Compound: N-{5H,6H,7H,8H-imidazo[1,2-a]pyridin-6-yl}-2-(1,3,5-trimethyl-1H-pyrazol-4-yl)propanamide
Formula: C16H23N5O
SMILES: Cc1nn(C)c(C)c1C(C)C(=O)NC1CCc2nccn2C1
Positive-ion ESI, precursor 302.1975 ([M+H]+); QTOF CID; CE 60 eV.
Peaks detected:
mz,intensity,formula
77.038,3,
80.050,11,C5H6N+
81.046,4,C4H5N2+
81.058,12,C5H7N+
82.053,7,C4H6N2+
83.060,3,C4H7N2+
94.065,4,C6H8N+
95.061,9,C5H7N2+
96.081,5,C6H10N+
106.053,11,C6H6N2+
109.077,8,C6H9N2+
111.093,4,C6H11N2+
119.061,10,C7H7N2+
121.077,29,C7H9N2+
137.108,100,C8H13N2+
CCS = 174.9
